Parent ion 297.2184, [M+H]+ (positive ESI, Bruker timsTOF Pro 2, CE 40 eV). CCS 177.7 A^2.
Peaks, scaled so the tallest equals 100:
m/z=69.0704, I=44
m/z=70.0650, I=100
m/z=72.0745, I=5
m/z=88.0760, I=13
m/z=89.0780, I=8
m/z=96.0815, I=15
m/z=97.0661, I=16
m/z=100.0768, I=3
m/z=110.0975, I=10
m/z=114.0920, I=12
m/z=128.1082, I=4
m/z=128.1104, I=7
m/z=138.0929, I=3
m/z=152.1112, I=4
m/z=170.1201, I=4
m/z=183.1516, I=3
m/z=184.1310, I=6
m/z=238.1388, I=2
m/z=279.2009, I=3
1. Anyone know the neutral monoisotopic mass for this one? 296.2100
2. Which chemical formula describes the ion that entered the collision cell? C16H29N2O3+
3. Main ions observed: 170.1201 C9H16NO2+; 114.0920 C6H12NO+; 110.0975 C7H12N+; 97.0661 C6H9O+; 96.0815 C6H10N+; 88.0760 C4H10NO+; 70.0650 C4H8N+; 69.0704 C5H9+
4. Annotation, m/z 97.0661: C6H9O+
5. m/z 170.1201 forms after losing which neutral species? C7H13NO
6. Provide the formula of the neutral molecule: C16H28N2O3
7. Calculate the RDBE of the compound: 4
8. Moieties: amide, alcohol
9. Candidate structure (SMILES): C1CCC1(C)C(=O)NCC(O)CN(C)C(=O)C1(C)CCC1
